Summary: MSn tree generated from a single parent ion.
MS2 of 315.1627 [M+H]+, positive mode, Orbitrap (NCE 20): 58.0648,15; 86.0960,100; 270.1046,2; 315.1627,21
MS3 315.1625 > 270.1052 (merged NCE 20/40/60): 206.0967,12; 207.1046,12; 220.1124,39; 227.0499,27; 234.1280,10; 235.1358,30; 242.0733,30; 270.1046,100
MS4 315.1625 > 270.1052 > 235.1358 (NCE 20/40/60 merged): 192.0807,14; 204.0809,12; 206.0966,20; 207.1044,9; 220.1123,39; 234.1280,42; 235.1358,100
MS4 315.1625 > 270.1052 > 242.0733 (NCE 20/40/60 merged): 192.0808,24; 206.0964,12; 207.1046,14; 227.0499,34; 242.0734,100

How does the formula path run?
C19H24ClN2+ -(C2H7N)-> C17H17ClN+ -(Cl)-> C17H17N+
C19H24ClN2+ -(C2H7N)-> C17H17ClN+ -(C2H4)-> C15H13ClN+
{"formula": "C19H23ClN2", "name": "clomipramine", "smiles": "CN(C)CCCN1c2ccccc2CCc2ccc(Cl)cc21"}
